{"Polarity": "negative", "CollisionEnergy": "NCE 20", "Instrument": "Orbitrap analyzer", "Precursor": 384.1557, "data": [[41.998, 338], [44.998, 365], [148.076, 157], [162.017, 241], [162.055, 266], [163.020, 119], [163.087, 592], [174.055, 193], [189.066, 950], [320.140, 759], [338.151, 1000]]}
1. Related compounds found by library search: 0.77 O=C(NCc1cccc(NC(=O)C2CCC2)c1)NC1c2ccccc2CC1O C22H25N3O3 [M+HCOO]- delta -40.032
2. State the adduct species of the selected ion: [M+HCOO]-
3. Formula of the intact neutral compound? C19H21N3O3
4. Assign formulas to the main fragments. 338.151 C19H20N3O3-; 320.140 C19H18N3O2-; 189.066 C10H9N2O2-
5. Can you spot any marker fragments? 41.998 = cyanate
6. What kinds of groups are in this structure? amide; alcohol; urea; benzene ring
7. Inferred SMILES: O=C(NCCNC(=O)c1ccccc1)NC1c2ccccc2CC1O
